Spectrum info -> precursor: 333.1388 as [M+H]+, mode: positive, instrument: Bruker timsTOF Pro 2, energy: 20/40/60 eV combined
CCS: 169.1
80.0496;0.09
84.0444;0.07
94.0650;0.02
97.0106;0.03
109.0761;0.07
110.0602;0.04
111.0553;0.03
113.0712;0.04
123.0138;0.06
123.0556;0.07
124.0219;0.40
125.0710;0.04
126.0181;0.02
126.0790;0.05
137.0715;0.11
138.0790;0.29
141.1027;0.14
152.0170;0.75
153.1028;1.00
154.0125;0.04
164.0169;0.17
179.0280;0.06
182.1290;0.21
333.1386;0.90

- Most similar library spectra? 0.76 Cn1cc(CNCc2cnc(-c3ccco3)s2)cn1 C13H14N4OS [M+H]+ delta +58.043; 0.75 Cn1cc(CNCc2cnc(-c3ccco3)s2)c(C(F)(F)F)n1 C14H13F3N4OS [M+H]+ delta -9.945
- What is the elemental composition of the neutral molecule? C16H20N4O2S
- Write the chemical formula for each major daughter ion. 153.1028 C8H13N2O+; 152.0170 C7H6NOS+; 124.0219 C6H6NS+
- SMILES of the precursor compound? O(C)c1c(CNCc2cnc(-c3ccco3)s2)c(CC)nn1C
